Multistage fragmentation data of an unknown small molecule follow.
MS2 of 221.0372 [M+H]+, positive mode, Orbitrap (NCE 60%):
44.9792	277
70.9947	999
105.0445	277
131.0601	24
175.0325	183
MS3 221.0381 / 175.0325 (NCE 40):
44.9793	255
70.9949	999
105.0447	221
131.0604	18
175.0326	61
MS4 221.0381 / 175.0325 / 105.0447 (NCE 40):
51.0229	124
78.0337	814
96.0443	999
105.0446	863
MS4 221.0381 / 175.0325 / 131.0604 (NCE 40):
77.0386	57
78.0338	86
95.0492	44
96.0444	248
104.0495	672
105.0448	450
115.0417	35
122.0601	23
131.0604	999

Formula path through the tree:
C10H9N2O2S+, minus CH2O2 gives C9H7N2S+, minus CS gives C8H7N2+
formula: C10H8N2O2S
smiles: O=C(O)Cc1csc(-c2ccccn2)n1
